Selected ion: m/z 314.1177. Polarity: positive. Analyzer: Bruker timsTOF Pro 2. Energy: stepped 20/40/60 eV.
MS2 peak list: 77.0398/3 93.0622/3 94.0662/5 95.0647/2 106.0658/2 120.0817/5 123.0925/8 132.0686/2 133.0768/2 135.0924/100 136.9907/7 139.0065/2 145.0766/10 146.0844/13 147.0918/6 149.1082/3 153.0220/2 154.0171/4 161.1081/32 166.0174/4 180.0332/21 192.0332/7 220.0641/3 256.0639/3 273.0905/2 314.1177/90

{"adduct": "[M+H]+", "neutral_mass": "313.1094", "precursor_ion": "C16H17ClN5+", "fragments": "180.0332 C8H7ClN3+, 161.1081 C10H13N2+, 146.0844 C9H10N2+, 145.0766 C9H9N2+, 135.0924 C8H11N2+", "formula": "C16H16ClN5", "rdbe": "11", "groups": "nitrile; pyridine; piperidine; pyrimidine; aryl chloride", "smiles": "Cc1nccc(C2CCCN(c3ccc(Cl)c(C#N)n3)C2)n1", "name": "3-chloro-6-[3-(2-methylpyrimidin-4-yl)piperidin-1-yl]pyridine-2-carbonitrile"}
